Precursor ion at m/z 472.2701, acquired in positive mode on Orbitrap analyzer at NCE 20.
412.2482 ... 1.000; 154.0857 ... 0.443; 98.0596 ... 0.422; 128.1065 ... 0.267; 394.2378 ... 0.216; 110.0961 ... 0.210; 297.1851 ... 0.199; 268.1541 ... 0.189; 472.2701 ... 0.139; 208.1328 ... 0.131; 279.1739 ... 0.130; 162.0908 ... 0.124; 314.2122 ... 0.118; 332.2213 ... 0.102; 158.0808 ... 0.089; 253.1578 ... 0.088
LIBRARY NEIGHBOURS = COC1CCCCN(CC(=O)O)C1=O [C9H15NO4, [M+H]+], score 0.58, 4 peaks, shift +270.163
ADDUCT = [M+H-2H2O]+
NEUTRAL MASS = 507.2832
FORMULA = C27H41NO8
FRAGMENTS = 412.2482 C25H34NO4+; 154.0857 C8H12NO2+; 98.0596 C5H8NO+
NP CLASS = Fatty acids > Fatty amides > N-acyl amines
SMILES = CC(=O)OC(C)C=CC(=O)NC1CC(C)C(CC=C(C)C=CC2OC(C)(O)CC3(CO3)C2O)OC1C
REPORTED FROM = Burkholderia thailandensis
